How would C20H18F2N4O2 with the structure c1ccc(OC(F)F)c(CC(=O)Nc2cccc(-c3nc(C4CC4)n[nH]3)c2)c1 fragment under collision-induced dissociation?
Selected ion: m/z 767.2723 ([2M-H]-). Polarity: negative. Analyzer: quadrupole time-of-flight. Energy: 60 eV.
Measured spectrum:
Tall	225.079 315.125 383.133
Medium	107.050 183.027
Short	106.043
CCS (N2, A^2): 267.1
